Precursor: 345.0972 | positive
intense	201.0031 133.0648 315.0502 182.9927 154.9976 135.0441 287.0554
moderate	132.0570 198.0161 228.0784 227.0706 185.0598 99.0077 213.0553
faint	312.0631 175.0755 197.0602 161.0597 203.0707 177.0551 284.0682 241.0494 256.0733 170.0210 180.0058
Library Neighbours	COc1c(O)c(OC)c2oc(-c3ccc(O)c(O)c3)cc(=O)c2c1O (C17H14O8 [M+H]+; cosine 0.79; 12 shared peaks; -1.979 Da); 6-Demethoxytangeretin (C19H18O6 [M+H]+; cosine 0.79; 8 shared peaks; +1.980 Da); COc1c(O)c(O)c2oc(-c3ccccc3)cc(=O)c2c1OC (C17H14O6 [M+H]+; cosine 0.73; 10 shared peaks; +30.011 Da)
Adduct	[M+H]+
Neutral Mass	344.0896
Formula	C18H16O7
Fragments	315.0502 C16H11O7+; 312.0631 C17H12O6+; 287.0554 C15H11O6+
Class	O-methylated flavonoids
Np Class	Shikimates and Phenylpropanoids > Flavonoids
Groups	phenol, methoxy, benzene ring
Smiles	c1(=O)cc(-c2ccc(OC)cc2)oc2c(OC)c(O)c(OC)c(O)c12
Name	Nevadensin
Reported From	Mentha x piperita, Limnophila geoffrayi and 28 more
Instrument	Orbitrap ID-X
Collision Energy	NCE 60%
